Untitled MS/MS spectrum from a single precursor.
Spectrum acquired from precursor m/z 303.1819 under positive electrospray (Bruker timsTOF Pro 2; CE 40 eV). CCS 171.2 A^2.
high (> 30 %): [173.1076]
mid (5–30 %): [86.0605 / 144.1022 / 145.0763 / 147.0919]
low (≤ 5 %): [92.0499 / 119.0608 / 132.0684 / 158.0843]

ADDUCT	[M+H]+
FORMULA	C16H22N4O2
NAME	N-[1-(1-ethyl-1H-1,3-benzodiazol-2-yl)ethyl]morpholine-3-carboxamide
SMILES	CCn1c(C(C)NC(=O)C2COCCN2)nc2ccccc21
